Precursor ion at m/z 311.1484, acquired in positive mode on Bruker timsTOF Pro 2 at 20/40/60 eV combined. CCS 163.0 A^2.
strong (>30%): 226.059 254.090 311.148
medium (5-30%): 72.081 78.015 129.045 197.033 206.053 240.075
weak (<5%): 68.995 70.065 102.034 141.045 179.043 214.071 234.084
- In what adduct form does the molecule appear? [M+H]+
- Neutral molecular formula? C15H17F3N4
- Resolved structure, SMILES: CN1CCCN(c2nc(C(F)(F)F)nc3ccccc23)CC1
